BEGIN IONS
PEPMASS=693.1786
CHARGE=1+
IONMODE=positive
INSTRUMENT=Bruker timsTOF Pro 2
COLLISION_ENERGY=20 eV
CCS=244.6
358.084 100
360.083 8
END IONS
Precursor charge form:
[2M+Na]+
Determine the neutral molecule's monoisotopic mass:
335.0940
Best-fit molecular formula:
C15H17N3O4S
